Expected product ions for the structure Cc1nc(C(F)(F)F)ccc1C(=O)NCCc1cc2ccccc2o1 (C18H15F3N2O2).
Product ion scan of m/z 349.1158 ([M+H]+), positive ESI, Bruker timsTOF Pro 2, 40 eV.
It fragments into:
Abundant (>30%): 160.038 [C7H5F3N+]; 188.033 [C8H5F3NO+]
Less abundant (5-30%): 115.055 [C9H7+]; 117.070 [C9H9+]; 140.031; 145.065; 168.026; 185.053; 190.047 [C8H7F3NO+]; 197.053; 205.059 [C8H8F3N2O+]; 217.059 [C9H8F3N2O+]
Low abundance (<5%): 127.055 [C10H7+]; 133.065 [C9H9O+]; 142.046 [C7H6F2N+]; 144.058; 157.058 [C7H7F2N2+]; 169.058
Ion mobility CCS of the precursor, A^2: 173.2
